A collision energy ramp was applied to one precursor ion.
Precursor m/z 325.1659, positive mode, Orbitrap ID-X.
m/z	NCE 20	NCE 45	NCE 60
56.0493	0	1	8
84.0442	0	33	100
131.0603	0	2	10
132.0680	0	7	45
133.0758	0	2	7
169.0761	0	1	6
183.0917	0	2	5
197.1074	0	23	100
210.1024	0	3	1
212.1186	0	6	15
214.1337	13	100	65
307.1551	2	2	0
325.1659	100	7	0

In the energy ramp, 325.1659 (C18H21N4O2+) starts as the base peak and 197.1074 (C13H13N2+) ends as it.
Precursor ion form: [M+H]+
Assigned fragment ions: 214.1337 C13H16N3+, 212.1186 C13H14N3+, 197.1074 C13H13N2+, 132.0680 C8H8N2+, 84.0442 C4H6NO+
Deduce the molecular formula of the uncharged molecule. C18H20N4O2
Best-matching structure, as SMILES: O=C1CCC(C(=O)N2CCC(c3ccc4cccnc4n3)CC2)N1
Common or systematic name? 5-[4-(1,8-naphthyridin-2-yl)piperidine-1-carbonyl]pyrrolidin-2-one
